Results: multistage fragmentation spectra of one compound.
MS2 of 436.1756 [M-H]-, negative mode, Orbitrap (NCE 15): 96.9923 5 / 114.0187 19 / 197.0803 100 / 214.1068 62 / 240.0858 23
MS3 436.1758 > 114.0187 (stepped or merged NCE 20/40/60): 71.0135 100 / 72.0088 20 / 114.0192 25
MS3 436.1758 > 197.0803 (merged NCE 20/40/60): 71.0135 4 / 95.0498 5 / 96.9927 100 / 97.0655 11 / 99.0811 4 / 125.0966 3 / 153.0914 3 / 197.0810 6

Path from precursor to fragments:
C25H26NO6- -(C21H22O3)-> C4H4NO3-
{"formula": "C25H27NO6", "class": "Organic acids and derivatives > Carboxylic acids and derivatives > Amino acids, peptides, and analogues", "smiles": "c1ccc2c(c1)C(COC(=O)NC(CC(=O)OC1CCCCC1)C(=O)O)c1ccccc1-2", "name": "Fmoc-Asp(OcHex)-OH"}
